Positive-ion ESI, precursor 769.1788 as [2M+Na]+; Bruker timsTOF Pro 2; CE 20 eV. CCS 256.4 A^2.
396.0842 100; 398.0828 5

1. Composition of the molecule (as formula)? C17H16ClN5O3
2. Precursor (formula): C34H32Cl2N10NaO6+
